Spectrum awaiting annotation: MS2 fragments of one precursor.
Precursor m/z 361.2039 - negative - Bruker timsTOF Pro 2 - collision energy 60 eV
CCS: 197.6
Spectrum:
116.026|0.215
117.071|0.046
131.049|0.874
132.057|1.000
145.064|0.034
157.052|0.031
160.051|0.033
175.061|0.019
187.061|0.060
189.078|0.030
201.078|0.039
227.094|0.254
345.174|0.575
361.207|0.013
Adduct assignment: [M-H]-. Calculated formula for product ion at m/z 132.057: C7H6N3-. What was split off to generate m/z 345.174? CH4. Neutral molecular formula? C22H26N4O. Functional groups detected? amide, benzene ring, pyridine, pyrrolidine, imidazole. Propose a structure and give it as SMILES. Cc1nc2c(C(=O)N3CCC(Cc4ccc(C(C)C)cc4)C3)ccnc2[nH]1.
